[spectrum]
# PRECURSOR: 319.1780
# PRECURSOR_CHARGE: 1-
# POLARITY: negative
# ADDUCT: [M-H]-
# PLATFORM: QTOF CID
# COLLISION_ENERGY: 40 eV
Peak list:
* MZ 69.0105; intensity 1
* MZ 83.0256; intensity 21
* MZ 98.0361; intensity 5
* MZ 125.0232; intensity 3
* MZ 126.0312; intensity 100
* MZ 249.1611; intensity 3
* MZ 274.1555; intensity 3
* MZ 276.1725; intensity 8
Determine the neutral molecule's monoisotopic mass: 320.1848
Which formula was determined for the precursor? C16H23N4O3-
Assigned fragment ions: 276.1725 C15H22N3O2-, 126.0312 C4H4N3O2-, 98.0361 C3H4N3O-, 83.0256 C3H3N2O-
Give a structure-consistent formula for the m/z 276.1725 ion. C15H22N3O2-
Name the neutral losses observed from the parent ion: CHNO (isocyanic acid) to 276.1725
MolecularFormula: C16H24N4O3
What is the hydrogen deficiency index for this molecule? 7
Functional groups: amide; aniline nitrogen; pyrimidine
Inferred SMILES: Nc1c(C(=O)NC(C2CCCC2)C2CCCC2)[nH]c(=O)[nH]c1=O
